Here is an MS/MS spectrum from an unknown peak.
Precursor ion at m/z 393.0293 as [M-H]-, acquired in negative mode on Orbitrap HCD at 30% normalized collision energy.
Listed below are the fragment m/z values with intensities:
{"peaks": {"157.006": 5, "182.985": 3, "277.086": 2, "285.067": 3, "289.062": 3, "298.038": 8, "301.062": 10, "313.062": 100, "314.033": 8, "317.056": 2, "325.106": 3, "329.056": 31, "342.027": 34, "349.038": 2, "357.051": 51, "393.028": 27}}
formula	C19H16Cl2O5
smiles	CC=C(C)c1c(Cl)c(O)c(C)c2c1Oc1cc(O)c(Cl)c(C)c1C(=O)O2
name	Ustin II
